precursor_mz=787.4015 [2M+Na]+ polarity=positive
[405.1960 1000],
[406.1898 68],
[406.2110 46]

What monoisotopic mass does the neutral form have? 382.2057. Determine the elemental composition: C23H27FN2O2. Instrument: Bruker timsTOF Pro 2. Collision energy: 60 eV. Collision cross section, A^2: 276.2.
